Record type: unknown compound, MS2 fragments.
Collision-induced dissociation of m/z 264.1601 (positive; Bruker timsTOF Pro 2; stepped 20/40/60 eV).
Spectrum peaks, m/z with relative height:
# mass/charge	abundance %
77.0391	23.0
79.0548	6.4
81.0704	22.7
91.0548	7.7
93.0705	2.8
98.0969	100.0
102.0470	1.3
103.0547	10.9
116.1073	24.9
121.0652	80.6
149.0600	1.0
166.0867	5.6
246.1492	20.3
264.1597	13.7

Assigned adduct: [M+H]+. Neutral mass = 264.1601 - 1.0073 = 263.1528 Da.
Neutral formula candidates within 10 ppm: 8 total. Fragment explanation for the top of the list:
C8H21N7OS 0.0 ppm, 60%
C15H21NO3 +2.6 ppm, 100%
C9H22N5O2P +6.5 ppm, 58%
C8H18FN7O2 +8.4 ppm, 60%
C15H21NO3 accounts for the largest share of fragment intensity and is selected (+2.6 ppm, RDBE 6).
The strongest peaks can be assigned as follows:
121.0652 C8H9O+, loss of C7H13NO2
116.1073 C6H14NO+, loss of C9H8O2
98.0969 C6H12N+, loss of C9H10O3
81.0704 C6H9+, loss of C9H13NO3
77.0391 C6H5+, loss of C9H17NO3; phenyl
Bond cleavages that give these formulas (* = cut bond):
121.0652 *Cc1ccc(C)c(O)c1
116.1073 *NC1CCCCC1O
98.0969 *NC1CCCCC1*
81.0704 *C1CCCCC1*
Taken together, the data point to c1cc(C)c(O)cc1CC(=O)NC1CCCCC1O (C15H21NO3).
